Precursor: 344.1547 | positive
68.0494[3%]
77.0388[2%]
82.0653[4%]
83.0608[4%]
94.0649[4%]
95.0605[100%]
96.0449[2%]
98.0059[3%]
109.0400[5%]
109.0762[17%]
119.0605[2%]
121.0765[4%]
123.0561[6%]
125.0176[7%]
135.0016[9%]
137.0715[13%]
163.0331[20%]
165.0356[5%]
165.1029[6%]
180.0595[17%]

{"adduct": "[M+H]+", "formula": "C17H21N5OS", "smiles": "n1(C)cc(C2OCCCC2Nc2nc(CC)nc3sccc23)cn1", "instrument": "Bruker timsTOF Pro 2", "collision_energy": "60 eV", "ccs": "181.6"}
